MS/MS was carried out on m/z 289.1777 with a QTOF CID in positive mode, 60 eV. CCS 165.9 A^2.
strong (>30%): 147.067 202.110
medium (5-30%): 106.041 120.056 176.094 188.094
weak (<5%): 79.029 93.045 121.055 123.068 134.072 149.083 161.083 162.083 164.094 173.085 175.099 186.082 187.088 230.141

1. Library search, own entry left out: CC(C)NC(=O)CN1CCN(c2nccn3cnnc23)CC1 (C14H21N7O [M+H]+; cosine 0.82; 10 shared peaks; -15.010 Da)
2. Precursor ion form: [M+H]+
3. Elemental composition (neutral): C14H20N6O
4. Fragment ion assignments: 230.141 C12H16N5+, 202.110 C10H12N5+, 188.094 C9H10N5+, 176.094 C8H10N5+, 175.099 C9H11N4+, 164.094 C7H10N5+, 149.083 C7H9N4+, 147.067 C7H7N4+
5. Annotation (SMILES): C1CCC(CC(N)=O)N(c2nc(C)nc3c2cnn3C)C1
